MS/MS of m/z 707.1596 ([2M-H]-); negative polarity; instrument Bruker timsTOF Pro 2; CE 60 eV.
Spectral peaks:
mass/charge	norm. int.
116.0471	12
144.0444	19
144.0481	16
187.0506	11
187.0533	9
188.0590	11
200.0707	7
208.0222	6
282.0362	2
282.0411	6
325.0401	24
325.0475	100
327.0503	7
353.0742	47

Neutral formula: C19H15FN2O2S
Proposed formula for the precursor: C38H29F2N4O4S2-
Rings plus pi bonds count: 13
What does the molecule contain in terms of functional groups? amide, thioether, benzene ring, pyridine, aryl fluoride
Canonical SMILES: O=C(NC1CCSc2ccc(F)cc21)c1cc2ccccc2c(=O)[nH]1
